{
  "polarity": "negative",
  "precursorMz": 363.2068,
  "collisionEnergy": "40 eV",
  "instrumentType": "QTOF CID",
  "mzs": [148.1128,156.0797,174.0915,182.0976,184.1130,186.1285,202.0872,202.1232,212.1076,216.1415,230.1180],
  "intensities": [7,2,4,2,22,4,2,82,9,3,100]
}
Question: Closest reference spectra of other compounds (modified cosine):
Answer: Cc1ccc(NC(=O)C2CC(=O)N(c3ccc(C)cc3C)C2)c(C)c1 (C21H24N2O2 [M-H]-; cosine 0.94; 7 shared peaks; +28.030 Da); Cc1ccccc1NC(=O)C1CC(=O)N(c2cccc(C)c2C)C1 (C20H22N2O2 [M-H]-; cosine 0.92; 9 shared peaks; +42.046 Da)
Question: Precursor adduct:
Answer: [M-H]-
Question: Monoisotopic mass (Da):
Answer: 364.2151
Question: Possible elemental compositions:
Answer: C23H28N2O2 (-2.8 ppm), C21H27F3N2 (+4.0 ppm), C11H25F5N8 (+5.1 ppm), C18H31F3N2S (-5.3 ppm); 32 CHNOPSFCl formulas within 10 ppm
Question: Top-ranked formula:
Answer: C23H28N2O2
Question: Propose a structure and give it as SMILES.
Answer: O=C(Nc1c(C)cccc1C(C)C)C1CC(=O)N(c2cccc(C)c2C)C1
